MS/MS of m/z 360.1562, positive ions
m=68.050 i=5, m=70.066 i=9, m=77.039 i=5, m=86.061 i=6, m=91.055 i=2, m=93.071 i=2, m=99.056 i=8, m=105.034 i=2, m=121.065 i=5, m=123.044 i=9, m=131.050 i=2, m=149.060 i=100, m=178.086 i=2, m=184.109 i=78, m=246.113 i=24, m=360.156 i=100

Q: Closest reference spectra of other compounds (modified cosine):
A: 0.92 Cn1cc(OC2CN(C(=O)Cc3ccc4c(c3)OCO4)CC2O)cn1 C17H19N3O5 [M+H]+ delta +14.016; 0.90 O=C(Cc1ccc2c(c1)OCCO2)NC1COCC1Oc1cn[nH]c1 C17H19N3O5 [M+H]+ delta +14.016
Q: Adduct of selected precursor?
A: [M+H]+
Q: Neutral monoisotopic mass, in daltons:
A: 359.1481
Q: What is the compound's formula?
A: C18H21N3O5
Q: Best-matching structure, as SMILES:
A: Cn1cc(OC2CN(C(=O)Cc3ccc4c(c3)OCCO4)CC2O)cn1
Q: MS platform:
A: Bruker timsTOF Pro 2
Q: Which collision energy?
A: 20/40/60 eV combined
Q: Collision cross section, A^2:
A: 192.0
